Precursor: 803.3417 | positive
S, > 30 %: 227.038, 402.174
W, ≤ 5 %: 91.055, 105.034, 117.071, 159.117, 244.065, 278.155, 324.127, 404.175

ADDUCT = [2M+H]+
NEUTRAL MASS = 401.1661
FORMULA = C22H27NO4S
SMILES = COCCS(=O)(=O)c1ccc(C(=O)N2CCCC(C)(c3ccccc3)C2)cc1
NAME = 1-[4-(2-methoxyethanesulfonyl)benzoyl]-3-methyl-3-phenylpiperidine
INSTRUMENT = Bruker timsTOF Pro 2
COLLISION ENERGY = 60 eV
CCS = 276.7
